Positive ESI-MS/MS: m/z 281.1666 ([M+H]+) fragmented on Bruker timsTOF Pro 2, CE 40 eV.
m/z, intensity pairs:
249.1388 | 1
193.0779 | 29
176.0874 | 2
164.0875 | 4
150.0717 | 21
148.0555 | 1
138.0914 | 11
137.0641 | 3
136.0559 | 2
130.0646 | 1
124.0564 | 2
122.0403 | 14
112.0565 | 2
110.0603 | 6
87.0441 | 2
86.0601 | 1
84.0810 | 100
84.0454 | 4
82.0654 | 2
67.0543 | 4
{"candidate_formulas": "C12H22F2N2O3 (-1.9 ppm), C15H21FN2O2 (+2.2 ppm), C14H26ClFO2 (-4.3 ppm), C10H22ClFN6 (+5.3 ppm), C18H20N2O (+6.3 ppm); 13 CHNOPSFCl formulas within 10 ppm", "formula": "C15H21FN2O2", "diagnostic_ions": "84.0810 = tetrahydropyridinium (piperidine type)", "smiles": "COCCC(=O)N1CCC(Nc2ccccc2F)CC1"}
